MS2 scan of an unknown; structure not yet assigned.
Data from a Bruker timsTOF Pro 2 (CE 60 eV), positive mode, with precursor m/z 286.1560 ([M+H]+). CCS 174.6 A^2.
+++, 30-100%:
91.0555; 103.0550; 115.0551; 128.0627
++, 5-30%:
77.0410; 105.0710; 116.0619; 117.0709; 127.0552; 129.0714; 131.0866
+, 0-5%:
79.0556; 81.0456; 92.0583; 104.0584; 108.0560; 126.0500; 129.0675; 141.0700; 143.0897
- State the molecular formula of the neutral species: C16H19N3O2
- Write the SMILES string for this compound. Cn1cc(NC(=O)C2(c3ccccc3)CCOCC2)cn1
- Which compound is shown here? N-(1-methyl-1H-pyrazol-4-yl)-4-phenyloxane-4-carboxamide
